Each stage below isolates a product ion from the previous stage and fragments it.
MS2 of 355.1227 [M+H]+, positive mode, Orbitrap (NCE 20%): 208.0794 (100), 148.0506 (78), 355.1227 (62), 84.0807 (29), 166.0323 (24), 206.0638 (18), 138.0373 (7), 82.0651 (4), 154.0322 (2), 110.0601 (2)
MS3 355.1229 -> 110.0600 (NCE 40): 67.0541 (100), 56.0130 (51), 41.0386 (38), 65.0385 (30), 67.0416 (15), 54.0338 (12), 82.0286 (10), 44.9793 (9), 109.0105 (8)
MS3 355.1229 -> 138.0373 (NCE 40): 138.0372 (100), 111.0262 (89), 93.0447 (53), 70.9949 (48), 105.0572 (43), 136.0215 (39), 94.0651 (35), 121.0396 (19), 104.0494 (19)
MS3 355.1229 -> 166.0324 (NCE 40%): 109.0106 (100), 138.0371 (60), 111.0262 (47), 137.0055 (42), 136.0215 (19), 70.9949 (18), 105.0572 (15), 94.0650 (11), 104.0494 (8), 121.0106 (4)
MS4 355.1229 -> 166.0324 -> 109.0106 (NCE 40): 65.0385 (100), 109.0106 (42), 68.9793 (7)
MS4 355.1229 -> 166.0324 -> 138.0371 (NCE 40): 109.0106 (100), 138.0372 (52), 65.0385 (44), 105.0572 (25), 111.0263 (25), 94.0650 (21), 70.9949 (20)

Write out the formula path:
C18H19N4O2S+ -(C12H11N3OS)-> C6H8NO+
C18H19N4O2S+ -(C11H11N3O2)-> C7H8NS+
C18H19N4O2S+ -(C10H11N3O)-> C8H8NOS+ -(C2H3NO)-> C6H5S+
C18H19N4O2S+ -(C10H11N3O)-> C8H8NOS+ -(CO)-> C7H8NS+
Q: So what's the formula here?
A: C18H18N4O2S
Q: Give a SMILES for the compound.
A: O=C(Cc1cccs1)N1CCC(n2cnc3ncccc3c2=O)CC1
